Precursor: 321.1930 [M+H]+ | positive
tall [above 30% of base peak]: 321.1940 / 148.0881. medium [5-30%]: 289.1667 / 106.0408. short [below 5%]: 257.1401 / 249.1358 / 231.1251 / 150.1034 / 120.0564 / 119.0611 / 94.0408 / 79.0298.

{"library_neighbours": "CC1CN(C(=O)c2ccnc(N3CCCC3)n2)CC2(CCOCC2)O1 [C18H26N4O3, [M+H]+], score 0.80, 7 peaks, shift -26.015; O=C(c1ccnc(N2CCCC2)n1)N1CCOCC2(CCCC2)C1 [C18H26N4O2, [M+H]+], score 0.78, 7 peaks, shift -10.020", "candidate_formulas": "C14H29N2O4P (-2.4 ppm), C16H24N4O3 (+2.8 ppm), C14H21FN8 (-5.0 ppm); 19 CHNOPSFCl formulas within 10 ppm", "formula": "C16H24N4O3", "neutral_losses": "CH4O (methanol) to 289.1667", "groups": "amide; methoxy; pyrrolidine; pyrimidine", "smiles": "COCC1CC(OC)CN1C(=O)c1ccnc(N2CCCC2)n1", "name": "4-[(2S,4R)-4-methoxy-2-(methoxymethyl)pyrrolidine-1-carbonyl]-2-(pyrrolidin-1-yl)pyrimidine", "instrument": "Bruker timsTOF Pro 2", "collision_energy": "20/40/60 eV combined", "ccs": "177.5"}
